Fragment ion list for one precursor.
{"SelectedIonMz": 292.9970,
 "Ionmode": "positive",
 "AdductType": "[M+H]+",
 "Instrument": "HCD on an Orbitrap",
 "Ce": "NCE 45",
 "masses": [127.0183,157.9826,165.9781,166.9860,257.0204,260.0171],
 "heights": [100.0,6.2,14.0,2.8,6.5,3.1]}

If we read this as [M+H]+, the neutral should be 292.9970 - 1.0073 = 291.9897 Da.
Considering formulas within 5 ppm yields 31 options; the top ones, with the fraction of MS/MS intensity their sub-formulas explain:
C7H8ClF3N2O3S +0.3 ppm, 100%
C13H9ClN2S2 +0.5 ppm, 100%
C6H8F3N2O4PS +0.9 ppm, 95%
C9H10FN2O2PS2 -2.8 ppm, 93%
C9H7F2N2O3PS +4.9 ppm, 93%
Tie-break: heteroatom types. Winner C13H9ClN2S2 (+0.5 ppm, RDBE 10); runner-up C7H8ClF3N2O3S needs more element kinds.
Fragment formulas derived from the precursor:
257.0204 C13H9N2S2+, loss of hydrogen chloride (ClH)
165.9781 C7H4NS2+, loss of C6H6ClN
157.9826 C6H5ClNS+, loss of C7H5NS
127.0183 C6H6ClN+, loss of C7H4NS2
Fragment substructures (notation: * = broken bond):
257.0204 *c1cc(N)ccc1Sc1nc2ccccc2s1
165.9781 *Sc1nc2ccccc2s1
157.9826 *Sc1ccc(N)cc1Cl
127.0183 *c1ccc(N)cc1Cl
In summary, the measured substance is Nc1ccc(Sc2nc3ccccc3s2)c(Cl)c1, of composition C13H9ClN2S2.
